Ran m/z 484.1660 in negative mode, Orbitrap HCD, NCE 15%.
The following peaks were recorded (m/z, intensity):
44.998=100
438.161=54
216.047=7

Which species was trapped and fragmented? [M+HCOO]-
Which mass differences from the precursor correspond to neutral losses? CH2O2 (formic acid from the adduct) to 438.161
Molecular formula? C22H25N5O3S
Top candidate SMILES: COc1ccc(CCNC(=O)CSc2nnc3n2CCN3c2ccccc2)cc1OC
